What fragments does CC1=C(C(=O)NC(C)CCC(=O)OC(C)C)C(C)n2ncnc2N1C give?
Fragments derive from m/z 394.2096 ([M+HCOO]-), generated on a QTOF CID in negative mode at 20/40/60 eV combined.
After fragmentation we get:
peaks <- data.frame(m_z = c(288.1469, 189.0773, 98.0626, 97.0535, 189.0811, 82.0290, 147.0684, 147.0660, 163.1005, 163.0980),
  relInt = c(1000, 233, 215, 179, 141, 80, 54, 36, 32, 29))
CCS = 194.4
